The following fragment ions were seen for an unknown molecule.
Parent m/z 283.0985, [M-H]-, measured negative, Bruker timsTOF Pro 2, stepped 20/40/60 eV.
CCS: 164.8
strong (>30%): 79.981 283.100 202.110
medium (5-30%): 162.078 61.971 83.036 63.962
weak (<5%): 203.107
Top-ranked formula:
C10H16N6O2S
Inferred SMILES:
c1(NCC(C)S(N)(=O)=O)cc(CC)nc2ncnn12
